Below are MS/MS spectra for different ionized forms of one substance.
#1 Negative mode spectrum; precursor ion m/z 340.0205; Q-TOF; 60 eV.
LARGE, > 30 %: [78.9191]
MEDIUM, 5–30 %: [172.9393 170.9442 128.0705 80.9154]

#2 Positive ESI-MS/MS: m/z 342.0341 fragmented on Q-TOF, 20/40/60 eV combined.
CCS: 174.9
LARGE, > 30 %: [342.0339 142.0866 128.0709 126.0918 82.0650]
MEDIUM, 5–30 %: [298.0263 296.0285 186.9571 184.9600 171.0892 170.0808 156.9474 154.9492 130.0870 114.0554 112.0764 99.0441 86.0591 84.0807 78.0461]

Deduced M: 341.0278 from 340.0205 as [M-H]-, 341.0268 from 342.0341 as [M+H]+.
formula: C14H16BrNO4
fragments: from the [M+H]+ precursor, 142.0866 C7H12NO2+, 128.0709 C6H10NO2+, 126.0918 C7H12NO+, 114.0554 C5H8NO2+, 82.0650 C5H8N+
smiles: O=C(O)C1CCN(C(=O)COc2ccc(Br)cc2)CC1
